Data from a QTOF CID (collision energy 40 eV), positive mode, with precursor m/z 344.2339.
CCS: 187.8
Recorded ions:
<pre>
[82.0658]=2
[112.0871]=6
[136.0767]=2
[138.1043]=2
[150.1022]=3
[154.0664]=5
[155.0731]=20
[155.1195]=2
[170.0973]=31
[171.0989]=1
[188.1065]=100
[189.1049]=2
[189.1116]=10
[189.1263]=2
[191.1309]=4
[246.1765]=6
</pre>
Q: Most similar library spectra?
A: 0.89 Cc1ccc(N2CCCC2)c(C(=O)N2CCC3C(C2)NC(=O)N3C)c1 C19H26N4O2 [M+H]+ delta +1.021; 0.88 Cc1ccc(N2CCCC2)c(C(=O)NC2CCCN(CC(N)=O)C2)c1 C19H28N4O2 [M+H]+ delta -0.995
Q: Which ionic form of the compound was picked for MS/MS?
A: [M+H]+
Q: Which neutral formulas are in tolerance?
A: C15H32F3N3S (-0.8 ppm), C17H30FN3O3 (-1.4 ppm), C20H29N3O2 (+1.9 ppm); 21 CHNOPSFCl formulas within 10 ppm
Q: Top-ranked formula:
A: C20H29N3O2
Q: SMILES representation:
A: Cc1ccc(N2CCCC2)c(C(=O)NCCNC(=O)C2CCCC2)c1
